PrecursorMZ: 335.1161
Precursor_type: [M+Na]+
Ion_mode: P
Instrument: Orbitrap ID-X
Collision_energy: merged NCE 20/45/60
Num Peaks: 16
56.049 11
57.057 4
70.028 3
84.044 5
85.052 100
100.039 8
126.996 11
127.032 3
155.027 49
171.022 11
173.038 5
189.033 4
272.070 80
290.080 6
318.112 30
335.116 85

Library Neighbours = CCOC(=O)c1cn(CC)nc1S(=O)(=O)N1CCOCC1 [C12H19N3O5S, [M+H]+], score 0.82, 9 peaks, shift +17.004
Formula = C18H17FN2O2
Fragments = 173.038 C9H7FNaO+, 85.052 C4H7NO+, 84.044 C4H6NO+, 57.057 C3H7N+, 56.049 C3H6N+
Smiles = c1cc(C2(C(=O)Nc3cccc(NC(C)=O)c3)CC2)ccc1F
